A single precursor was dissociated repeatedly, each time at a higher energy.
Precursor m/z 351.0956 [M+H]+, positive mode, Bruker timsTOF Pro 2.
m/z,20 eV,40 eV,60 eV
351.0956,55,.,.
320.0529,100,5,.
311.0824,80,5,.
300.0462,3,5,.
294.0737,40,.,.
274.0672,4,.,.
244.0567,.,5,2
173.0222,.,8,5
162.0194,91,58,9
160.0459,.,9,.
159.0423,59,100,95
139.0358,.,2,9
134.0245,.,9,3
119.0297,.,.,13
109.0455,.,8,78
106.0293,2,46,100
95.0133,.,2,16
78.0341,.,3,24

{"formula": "C17H13F3N2O3", "smiles": "CN(Cc1cccc(C(F)(F)F)c1)C(=O)c1ncoc1-c1ccco1"}
